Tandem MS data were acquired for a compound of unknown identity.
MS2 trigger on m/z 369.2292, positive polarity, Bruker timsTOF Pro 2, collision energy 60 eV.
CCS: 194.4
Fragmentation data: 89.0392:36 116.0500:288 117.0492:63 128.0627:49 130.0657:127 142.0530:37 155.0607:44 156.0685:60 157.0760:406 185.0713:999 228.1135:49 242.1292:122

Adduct [M+H]+ -> M = 369.2292 - 1.0073 = 368.2219 Da
41 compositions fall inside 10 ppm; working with C21H28N4O2 (+1.9 ppm; RDBE 10).
Candidate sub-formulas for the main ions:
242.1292 C14H16N3O+, loss of C7H13NO
185.0713 C11H9N2O+, loss of C10H20N2O
157.0760 C10H9N2+, loss of C11H20N2O2
130.0657 C9H8N+, loss of C12H21N3O2
116.0500 C8H6N+, loss of C13H23N3O2
So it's Cc1ccn(-c2ccc(C(=O)N3CCN(C)C4(CCOCC4)CC3)cc2)n1, which fits C21H28N4O2.
